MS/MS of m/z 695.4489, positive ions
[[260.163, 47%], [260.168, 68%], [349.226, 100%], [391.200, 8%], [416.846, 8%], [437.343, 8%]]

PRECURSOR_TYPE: [2M+H]+. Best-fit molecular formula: C19H29N3O3. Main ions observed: 260.163 C16H22NO2+. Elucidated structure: CC(NC(=O)C1CCCN1C(=O)C12CC3CC(CC(C3)C1)C2)C(N)=O. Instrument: Bruker timsTOF Pro 2. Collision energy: 20 eV. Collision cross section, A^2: 272.5.
